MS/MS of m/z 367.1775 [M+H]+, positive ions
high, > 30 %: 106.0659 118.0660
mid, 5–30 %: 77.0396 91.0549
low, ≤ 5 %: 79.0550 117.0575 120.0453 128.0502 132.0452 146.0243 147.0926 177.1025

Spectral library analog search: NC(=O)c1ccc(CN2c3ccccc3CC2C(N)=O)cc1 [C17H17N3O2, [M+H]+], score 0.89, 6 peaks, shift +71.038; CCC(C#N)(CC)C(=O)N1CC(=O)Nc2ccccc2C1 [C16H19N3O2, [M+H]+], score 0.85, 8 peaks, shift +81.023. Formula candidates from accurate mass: C18H27N2O4P (-1.7 ppm), C19H27ClN2O3 (-2.2 ppm), C20H22N4O3 (+2.8 ppm), C10H20F6N8 (-3.5 ppm); 61 CHNOPSFCl formulas within 10 ppm. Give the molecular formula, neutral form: C20H22N4O3. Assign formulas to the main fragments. 118.0660 C8H8N+, 106.0659 C7H8N+, 91.0549 C7H7+, 79.0550 C6H7+, 77.0396 C6H5+. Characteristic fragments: 91.0549 = benzyl/tropylium, 77.0396 = phenyl. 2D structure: CN(C)C(=O)c1cccc(NC(=O)CN2CC(=O)Nc3ccccc3C2)c1. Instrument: Bruker timsTOF Pro 2. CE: 60 eV. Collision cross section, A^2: 184.7.
